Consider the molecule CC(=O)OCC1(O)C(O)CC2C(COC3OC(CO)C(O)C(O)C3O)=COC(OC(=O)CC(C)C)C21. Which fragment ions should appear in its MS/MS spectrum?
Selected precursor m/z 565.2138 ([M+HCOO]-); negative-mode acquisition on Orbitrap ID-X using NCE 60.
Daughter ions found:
{"ms2": [[44.998, 13], [59.013, 100], [71.014, 30], [85.029, 6], [89.024, 18], [95.014, 3], [101.024, 11], [101.061, 14], [113.024, 8], [119.035, 5], [241.050, 12]]}
